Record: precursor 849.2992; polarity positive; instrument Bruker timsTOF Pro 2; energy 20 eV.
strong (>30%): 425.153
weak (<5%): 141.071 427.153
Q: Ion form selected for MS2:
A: [2M+H]+
Q: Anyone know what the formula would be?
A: C23H24N2O4S
Q: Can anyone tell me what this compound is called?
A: N-ethyl-3-{3-[(naphthalen-1-yl)methoxy]azetidine-1-carbonyl}benzene-1-sulfonamide
Q: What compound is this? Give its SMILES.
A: CCNS(=O)(=O)c1cccc(C(=O)N2CC(OCc3cccc4ccccc34)C2)c1
